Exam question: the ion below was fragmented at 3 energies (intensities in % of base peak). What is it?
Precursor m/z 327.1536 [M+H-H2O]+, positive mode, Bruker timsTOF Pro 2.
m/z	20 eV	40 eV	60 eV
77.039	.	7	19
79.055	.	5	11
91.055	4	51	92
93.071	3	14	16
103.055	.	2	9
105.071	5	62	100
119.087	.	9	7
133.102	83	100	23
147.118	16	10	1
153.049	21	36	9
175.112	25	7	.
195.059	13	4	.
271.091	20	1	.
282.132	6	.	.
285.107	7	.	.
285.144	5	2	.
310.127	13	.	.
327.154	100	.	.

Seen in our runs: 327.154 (C19H23N2OS+) tops the low-energy scan, 105.071 (C8H9+) tops the high-energy scan.
Q: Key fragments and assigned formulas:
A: 310.127 C19H20NOS+; 271.091 C15H15N2OS+; 195.059 C9H11N2OS+; 175.112 C12H15O+; 153.049 C7H9N2S+; 147.118 C11H15+; 133.102 C10H13+; 105.071 C8H9+
Q: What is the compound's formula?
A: C19H24N2O2S
Q: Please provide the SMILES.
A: CCc1cc(C#N)c(NC(=O)CC23CC4CC(CC(O)(C4)C2)C3)s1
